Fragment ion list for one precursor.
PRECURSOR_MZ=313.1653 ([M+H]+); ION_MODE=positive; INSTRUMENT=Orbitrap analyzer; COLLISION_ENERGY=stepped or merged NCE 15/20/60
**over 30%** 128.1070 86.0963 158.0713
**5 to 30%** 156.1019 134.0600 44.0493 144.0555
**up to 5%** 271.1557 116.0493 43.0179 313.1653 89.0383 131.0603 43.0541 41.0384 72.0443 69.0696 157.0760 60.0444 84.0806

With [M+H]+ as the ion type, we get M = 313.1653 - 1.0073 = 312.1580.
Mass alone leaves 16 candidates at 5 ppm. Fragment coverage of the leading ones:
C9H24N6O4S +0.2 ppm, 78%
C17H20N4O2 -1.9 ppm, 100%
C12H20F4N4O +2.2 ppm, 69%
C8H22FN8O2P -2.3 ppm, 92%
C10H17FN10O +3.0 ppm, 91%
Formula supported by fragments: C17H20N4O2, -1.9 ppm, RDBE 10.
Fragment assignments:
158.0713 C9H8N3+, loss of C8H13NO2
128.1070 C7H14NO+, loss of C10H7N3O
86.0963 C5H12N+, loss of C12H9N3O2
44.0493 C2H6N+, loss of C15H15N3O2
Bond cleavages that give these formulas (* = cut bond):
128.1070 *C(CC(C)C)NC(C)=O
86.0963 *NC(*)CC(C)C
Taken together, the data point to CC(=O)NC(CC(C)C)c1nc(-c2ccc3[nH]ccc3c2)no1 (C17H20N4O2).
